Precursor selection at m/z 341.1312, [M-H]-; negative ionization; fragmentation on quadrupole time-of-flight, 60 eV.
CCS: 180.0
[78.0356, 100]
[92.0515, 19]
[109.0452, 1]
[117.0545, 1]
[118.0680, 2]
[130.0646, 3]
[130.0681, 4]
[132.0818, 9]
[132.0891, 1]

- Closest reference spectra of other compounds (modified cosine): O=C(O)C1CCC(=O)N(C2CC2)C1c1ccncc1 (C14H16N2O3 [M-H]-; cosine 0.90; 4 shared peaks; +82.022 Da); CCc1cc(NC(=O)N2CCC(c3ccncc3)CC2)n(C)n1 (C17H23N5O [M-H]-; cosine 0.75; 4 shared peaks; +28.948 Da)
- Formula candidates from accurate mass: C19H19FN2O3 (+1.5 ppm), C14H25F2O5P (-6.7 ppm), C17H19ClN6 (+7.3 ppm), C9H20ClF5N6 (+7.8 ppm); 66 CHNOPSFCl formulas within 10 ppm
- Give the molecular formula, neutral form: C19H19FN2O3
- Which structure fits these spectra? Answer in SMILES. O=C(O)C1CCC(=O)N(CCc2ccc(F)cc2)C1c1ccncc1
- Record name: 1-[2-(4-fluorophenyl)ethyl]-6-oxo-2-(pyridin-4-yl)piperidine-3-carboxylic acid
